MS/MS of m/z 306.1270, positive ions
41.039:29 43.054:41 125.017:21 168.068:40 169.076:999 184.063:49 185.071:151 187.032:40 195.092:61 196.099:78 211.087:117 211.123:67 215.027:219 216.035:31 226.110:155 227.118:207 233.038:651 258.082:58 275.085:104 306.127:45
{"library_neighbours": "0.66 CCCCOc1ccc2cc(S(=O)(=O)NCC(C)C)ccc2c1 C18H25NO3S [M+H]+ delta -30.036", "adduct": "[M+H]+", "formula": "C15H19N3O2S", "rdbe": "8", "class": "Pyridinesulfonamides", "smiles": "CNS(=O)(=O)c1cccnc1Nc1cccc(C(C)C)c1", "instrument": "Orbitrap ID-X", "collision_energy": "NCE 45%"}
